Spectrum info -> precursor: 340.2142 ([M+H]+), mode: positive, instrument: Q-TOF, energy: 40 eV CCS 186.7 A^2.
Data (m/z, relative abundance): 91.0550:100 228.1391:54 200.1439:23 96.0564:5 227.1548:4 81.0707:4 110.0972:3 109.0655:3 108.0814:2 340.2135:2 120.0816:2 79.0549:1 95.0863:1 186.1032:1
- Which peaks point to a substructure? 91.0550 = benzyl/tropylium
- Give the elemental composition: C19H25N5O
- Unsaturation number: 10
- Enter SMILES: CC(NC(=O)C12CCCC1CN(Cc1ccccc1)C2)c1nc[nH]n1
